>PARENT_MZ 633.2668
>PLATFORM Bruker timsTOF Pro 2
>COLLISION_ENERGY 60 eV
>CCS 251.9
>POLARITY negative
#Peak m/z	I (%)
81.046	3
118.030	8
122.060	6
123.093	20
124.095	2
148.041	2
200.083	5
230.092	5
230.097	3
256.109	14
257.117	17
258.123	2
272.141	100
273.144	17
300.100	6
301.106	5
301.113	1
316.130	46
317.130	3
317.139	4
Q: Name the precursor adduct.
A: [2M-H]-
Q: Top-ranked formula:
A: C16H19N3O4
Q: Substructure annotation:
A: carboxylic acid; amide; methoxy; benzene ring; pyrazole
Q: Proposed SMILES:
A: COc1cc(NC(=O)c2cn(C(C)C)nc2C)ccc1C(=O)O
